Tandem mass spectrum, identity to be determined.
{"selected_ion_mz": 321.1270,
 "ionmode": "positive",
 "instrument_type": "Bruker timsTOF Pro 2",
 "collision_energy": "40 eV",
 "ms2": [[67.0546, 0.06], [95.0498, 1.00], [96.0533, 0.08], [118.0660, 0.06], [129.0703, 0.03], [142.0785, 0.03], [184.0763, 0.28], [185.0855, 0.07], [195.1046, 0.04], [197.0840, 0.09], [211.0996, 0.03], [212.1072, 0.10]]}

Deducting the [M+H]+ adduct from the precursor gives 321.1270 - 1.0073 = 320.1197 Da.
Elemental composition C16H20N2O3S (+0.8 ppm, RDBE 8), picked from 55 formulas within 10 ppm.
How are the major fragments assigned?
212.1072 C14H14NO+, loss of C2H7NO2S
197.0840 C13H11NO+, loss of C3H10NO2S
185.0855 C9H15NOS+, loss of C7H6NO2
184.0763 C12H10NO+, loss of C4H11NO2S
118.0660 C8H8N+, loss of C8H13NO3S
95.0498 C6H7O+, loss of C10H14N2O2S
67.0546 C5H7+, loss of C11H14N2O3S
Fragment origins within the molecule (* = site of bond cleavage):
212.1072 *c1ccc2c(c1)N(C(=O)C1=CCCC1)CC2
118.0660 *c1ccc2c(c1)N(*)CC2
95.0498 *C(=O)C1=CCCC1
67.0546 *C1=CCCC1
What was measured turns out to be CCNS(=O)(=O)c1ccc2c(c1)N(C(=O)C1=CCCC1)CC2, i.e. C16H20N2O3S.
